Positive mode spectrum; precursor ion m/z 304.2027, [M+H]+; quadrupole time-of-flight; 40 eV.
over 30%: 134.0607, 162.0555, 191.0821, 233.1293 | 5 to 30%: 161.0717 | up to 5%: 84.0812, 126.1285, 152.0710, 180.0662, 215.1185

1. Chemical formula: C17H25N3O2
2. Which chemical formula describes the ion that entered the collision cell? C17H26N3O2+
3. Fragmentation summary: 233.1293 C13H17N2O2+, 191.0821 C10H11N2O2+, 162.0555 C9H8NO2+, 161.0717 C9H9N2O+, 134.0607 C8H8NO+
4. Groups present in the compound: amide; tertiary amine; pyridine; pyrrolidine
5. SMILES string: CC(CNC(=O)c1cc2c(cn1)OCCC2)CN1CCCC1
6. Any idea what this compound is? N-[2-methyl-3-(pyrrolidin-1-yl)propyl]-2H,3H,4H-pyrano[2,3-c]pyridine-6-carboxamide
